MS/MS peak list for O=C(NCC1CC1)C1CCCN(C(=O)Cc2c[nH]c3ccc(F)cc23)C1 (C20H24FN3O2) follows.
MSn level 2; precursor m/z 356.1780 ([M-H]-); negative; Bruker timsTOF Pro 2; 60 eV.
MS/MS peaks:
5–30 %:
108.0551	146.0412 [C9H5FN-]	146.0505	154.0286 [C10H4NO-]	174.0376 [C10H5FNO-]	181.1401
> 30 %:
112.0758 [C6H10NO-]	126.0339 [C9H4N-]
